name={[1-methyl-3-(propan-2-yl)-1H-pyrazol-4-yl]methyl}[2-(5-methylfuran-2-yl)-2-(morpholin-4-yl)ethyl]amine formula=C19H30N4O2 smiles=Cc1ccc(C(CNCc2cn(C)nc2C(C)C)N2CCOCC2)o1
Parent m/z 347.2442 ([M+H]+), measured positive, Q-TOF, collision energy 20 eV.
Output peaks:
mz,intensity
260.1764,36
231.1491,3
178.1348,11
166.1344,52
149.1083,5
137.1079,100
136.0765,12
95.0498,74
